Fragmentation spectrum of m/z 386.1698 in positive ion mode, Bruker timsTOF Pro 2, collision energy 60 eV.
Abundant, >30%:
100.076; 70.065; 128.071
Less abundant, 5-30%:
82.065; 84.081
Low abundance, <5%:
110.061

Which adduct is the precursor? [M+H]+
Which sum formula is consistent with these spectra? C18H22F3N3O3
Annotated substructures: carboxylic acid, amide, tertiary amine, aniline nitrogen, benzene ring, piperazine, pyrrolidine
Putative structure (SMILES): O=C(O)C1CCCN1CC(=O)N1CCN(c2cccc(C(F)(F)F)c2)CC1
